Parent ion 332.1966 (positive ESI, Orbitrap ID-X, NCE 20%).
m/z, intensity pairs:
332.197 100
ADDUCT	[M+H]+
NEUTRAL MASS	331.1896
FORMULA	C18H25N3O3
